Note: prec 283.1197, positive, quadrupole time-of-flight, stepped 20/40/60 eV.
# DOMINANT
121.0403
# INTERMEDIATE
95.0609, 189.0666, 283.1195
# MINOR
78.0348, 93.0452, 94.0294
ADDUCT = [M+H]+
FORMULA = C15H14N4O2
SMILES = O=C(Nc1cccnc1)C1(C(=O)Nc2cccnc2)CC1
